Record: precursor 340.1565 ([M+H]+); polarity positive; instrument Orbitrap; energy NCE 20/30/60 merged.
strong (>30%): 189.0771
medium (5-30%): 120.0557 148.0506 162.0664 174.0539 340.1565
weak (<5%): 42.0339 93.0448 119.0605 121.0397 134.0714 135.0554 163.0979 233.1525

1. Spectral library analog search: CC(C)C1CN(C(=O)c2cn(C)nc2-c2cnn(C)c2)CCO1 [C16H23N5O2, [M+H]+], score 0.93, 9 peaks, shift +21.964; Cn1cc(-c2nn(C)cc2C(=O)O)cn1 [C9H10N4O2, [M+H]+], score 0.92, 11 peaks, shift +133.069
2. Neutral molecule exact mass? 339.1495
3. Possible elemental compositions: C18H18FN5O (-0.9 ppm), C13H18F5N5 (+2.9 ppm), C15H27F2NOS2 (-2.9 ppm), C17H25NO4S (-3.6 ppm), C15H24F3NO2S (+3.7 ppm); 20 CHNOPSFCl formulas within 5 ppm
4. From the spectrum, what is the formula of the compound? C18H18FN5O
5. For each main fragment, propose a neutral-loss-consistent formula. 189.0771 C9H9N4O+, 174.0539 C8H6N4O+
6. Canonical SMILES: Cn1cc(-c2nn(C)cc2C(=O)Nc2ccc(F)c(C3CC3)c2)cn1
